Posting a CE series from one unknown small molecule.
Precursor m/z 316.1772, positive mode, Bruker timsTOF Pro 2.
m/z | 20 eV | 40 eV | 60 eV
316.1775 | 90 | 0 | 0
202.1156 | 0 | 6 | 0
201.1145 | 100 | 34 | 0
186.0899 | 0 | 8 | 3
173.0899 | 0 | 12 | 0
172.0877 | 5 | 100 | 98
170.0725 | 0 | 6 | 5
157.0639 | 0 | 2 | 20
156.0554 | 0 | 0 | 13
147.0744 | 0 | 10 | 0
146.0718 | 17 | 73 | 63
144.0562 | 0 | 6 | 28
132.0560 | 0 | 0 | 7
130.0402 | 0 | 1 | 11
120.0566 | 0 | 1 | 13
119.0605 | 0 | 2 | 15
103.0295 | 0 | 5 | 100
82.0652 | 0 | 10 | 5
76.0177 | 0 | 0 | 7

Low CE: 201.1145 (C11H13N4+) most intense. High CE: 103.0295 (C6H3N2+) most intense.
Adduct: [M+H]+
Fragments: 201.1145 C11H13N4+, 172.0877 C10H10N3+, 156.0554 C9H6N3+, 146.0718 C8H8N3+, 144.0562 C8H6N3+, 130.0402 C7H4N3+, 120.0566 C6H6N3+, 119.0605 C7H7N2+
Formula: C16H21N5O2
Smiles: N#Cc1ccnc(N2CCN(CC(=O)N3CCOCC3)CC2)c1
